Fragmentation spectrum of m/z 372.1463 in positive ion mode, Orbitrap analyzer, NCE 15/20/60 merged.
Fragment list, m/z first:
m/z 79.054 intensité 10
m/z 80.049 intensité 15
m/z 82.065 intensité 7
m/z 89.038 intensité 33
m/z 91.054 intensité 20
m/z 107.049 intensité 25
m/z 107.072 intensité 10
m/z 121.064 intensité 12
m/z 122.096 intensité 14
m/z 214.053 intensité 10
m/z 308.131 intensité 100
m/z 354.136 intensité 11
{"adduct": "[M+H]+", "formula": "C17H25NO6S", "name": "2-{4-hydroxy-1-[3-(methoxymethyl)benzenesulfonyl]piperidin-4-yl}-2-methylpropanoic acid", "smiles": "COCc1cccc(S(=O)(=O)N2CCC(O)(C(C)(C)C(=O)O)CC2)c1"}
